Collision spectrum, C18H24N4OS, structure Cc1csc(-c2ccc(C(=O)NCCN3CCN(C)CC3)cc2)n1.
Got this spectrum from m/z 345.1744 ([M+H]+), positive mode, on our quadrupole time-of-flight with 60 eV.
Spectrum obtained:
174.0378:100 202.0326:50 147.0272:8 176.0358:7 245.0752:4 159.0143:4 173.0301:4 130.0661:3 204.0305:3 140.0506:3 133.0115:2
